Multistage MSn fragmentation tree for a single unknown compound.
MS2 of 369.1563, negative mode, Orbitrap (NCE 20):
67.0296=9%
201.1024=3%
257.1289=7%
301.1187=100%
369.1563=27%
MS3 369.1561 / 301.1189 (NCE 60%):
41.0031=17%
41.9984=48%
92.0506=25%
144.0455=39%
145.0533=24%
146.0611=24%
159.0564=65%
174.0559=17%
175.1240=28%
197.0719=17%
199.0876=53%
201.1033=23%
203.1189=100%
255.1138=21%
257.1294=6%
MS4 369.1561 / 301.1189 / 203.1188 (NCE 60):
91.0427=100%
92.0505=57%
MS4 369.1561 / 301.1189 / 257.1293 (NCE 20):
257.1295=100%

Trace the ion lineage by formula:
C19H21N4O4-, minus C3H4N2 gives C16H17N2O4-, minus C4H2O3 gives C12H15N2O-
C19H21N4O4-, minus C3H4N2 gives C16H17N2O4-, minus CO2 gives C15H17N2O2-
{"adduct": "[M-H]-", "formula": "C19H22N4O4", "smiles": "O=C(CCn1ccnc1)Nc1cccc(C(=O)N2CCCCC2C(=O)O)c1"}
